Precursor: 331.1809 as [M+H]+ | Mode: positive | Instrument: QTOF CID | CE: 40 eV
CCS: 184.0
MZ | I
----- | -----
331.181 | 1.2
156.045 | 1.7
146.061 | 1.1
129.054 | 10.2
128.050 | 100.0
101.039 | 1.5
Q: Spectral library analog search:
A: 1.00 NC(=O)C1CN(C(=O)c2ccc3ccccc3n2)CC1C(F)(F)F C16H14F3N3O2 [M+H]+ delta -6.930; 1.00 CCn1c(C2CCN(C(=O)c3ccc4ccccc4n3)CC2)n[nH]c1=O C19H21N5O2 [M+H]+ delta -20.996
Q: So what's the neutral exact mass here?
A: 330.1732
Q: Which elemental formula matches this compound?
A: C22H22N2O
Q: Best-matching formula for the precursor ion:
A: C22H23N2O+
Q: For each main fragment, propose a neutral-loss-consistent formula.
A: 128.050 C9H6N+
Q: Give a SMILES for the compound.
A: O=C(c1nccc2ccccc12)N1CCC(Cc2ccccc2)CC1
